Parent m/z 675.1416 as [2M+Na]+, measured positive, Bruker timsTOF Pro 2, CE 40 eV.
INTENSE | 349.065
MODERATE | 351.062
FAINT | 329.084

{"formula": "C14H18N2O3S2", "fragments": "349.065 C14H18N2NaO3S2+", "rdbe": "7"}
